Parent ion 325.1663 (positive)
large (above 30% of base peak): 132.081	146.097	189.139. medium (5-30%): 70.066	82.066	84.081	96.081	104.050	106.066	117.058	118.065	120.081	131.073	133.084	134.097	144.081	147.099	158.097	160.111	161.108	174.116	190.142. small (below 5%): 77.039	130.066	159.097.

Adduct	[M+H]+
Candidate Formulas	C11H20N10S (-0.9 ppm), C18H20N4O2 (+1.2 ppm), C14H16N10 (+9.5 ppm); 34 CHNOPSFCl formulas within 10 ppm
Formula	C18H20N4O2
Smiles	c1ccc(N2CCCN(Cc3nc(-c4ccoc4)no3)CC2)cc1
Instrument	Bruker timsTOF Pro 2
Collision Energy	40 eV
Ccs	172.0
